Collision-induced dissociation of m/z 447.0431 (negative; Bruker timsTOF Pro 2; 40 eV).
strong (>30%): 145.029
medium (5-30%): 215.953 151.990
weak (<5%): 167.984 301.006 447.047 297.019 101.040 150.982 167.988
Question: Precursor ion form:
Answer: [M-H]-
Question: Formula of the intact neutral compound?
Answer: C20H17ClN2O6S
Question: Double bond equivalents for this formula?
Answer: 13
Question: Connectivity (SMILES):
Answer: O=C(Nc1cc(S(=O)(=O)N2CCOCC2)ccc1Cl)c1cc(=O)c2ccccc2o1
Question: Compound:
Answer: N-[2-chloro-5-(morpholine-4-sulfonyl)phenyl]-4-oxo-4H-chromene-2-carboxamide
